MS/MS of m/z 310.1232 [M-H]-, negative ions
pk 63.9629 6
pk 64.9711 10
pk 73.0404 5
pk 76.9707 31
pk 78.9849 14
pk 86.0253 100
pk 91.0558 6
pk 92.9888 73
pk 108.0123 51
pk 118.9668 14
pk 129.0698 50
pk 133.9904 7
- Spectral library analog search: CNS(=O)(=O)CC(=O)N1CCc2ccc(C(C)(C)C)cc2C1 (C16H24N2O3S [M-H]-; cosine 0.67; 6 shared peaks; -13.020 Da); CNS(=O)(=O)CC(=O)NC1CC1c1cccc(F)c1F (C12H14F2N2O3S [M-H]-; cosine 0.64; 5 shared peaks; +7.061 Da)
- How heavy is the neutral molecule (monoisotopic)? 311.1304
- What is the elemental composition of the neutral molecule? C14H21N3O3S
- Which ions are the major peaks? 133.9904 C3H4NO3S-; 129.0698 C10H9-; 118.9668 C2HNO3S-; 108.0123 C2H6NO2S-; 92.9888 CH3NO2S-; 78.9849 CH3O2S-; 76.9707 CHO2S-; 64.9711 HO2S-
- Deduced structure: CNS(=O)(=O)CC(=O)N1CC(CN)C(c2ccccc2)C1
- MS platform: Bruker timsTOF Pro 2
- Which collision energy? 40 eV
- CCS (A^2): 171.4
